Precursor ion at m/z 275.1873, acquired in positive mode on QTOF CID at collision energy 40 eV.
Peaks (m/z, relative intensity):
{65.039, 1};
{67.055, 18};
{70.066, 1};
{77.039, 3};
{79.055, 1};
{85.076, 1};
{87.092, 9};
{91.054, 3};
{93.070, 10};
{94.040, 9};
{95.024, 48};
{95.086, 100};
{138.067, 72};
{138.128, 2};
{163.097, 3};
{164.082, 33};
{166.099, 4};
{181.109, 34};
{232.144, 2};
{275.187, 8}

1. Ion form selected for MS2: [M+H]+
2. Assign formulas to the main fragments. 138.067 C6H8N3O+; 95.086 C7H11+; 95.024 C4H3N2O+
3. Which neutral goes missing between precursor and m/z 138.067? C9H15N
4. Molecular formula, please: C15H22N4O
5. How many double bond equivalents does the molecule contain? 7
6. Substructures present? amide; tertiary amine; piperazine; pyrazole
7. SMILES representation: O=C(c1cc[nH]n1)N1CCN(C2CC3CCC2C3)CC1
